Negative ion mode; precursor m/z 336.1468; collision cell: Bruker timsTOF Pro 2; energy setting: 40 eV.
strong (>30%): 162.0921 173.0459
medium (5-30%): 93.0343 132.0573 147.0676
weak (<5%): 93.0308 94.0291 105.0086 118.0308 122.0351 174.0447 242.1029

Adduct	[M-H]-
Formula	C18H19N5O2
Rdbe	12
Smiles	Cc1nc2ccc(NC(=O)N3CCCC3c3ccc(O)cc3)cn2n1
